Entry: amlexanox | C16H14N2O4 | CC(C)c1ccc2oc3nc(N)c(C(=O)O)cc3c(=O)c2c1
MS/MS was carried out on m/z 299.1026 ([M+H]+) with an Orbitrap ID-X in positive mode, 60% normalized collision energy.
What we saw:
165.055:14 180.078:24 182.096:30 196.039:30[C12H6NO2+] 211.063:22 213.066:26[C12H9N2O2+] 214.050:45[C12H8NO3+] 222.055:20[C14H8NO2+] 223.063:39[C14H9NO2+] 237.066:15[C14H9N2O2+] 238.085:33[C15H12NO2+] 244.097:100 253.097:17[C15H13N2O2+] 256.097:16[C15H14NO3+] 265.061:18[C15H9N2O3+] 281.092:16[C16H13N2O3+]
